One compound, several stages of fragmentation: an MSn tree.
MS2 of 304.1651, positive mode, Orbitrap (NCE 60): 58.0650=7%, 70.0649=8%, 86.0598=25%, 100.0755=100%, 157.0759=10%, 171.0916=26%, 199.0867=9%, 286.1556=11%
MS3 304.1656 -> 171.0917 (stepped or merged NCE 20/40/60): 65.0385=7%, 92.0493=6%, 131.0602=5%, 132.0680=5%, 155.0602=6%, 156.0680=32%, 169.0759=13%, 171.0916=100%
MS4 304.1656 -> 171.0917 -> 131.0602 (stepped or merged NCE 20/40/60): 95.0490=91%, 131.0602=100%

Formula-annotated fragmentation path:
C16H22N3O3+ -(C5H11NO3)-> C11H11N2+ -(C3H4)-> C8H7N2+
1. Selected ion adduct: [M+H]+
2. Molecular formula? C16H21N3O3
3. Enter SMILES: CCC(O)c1nc2ccccc2n1CC(=O)N1CCOCC1
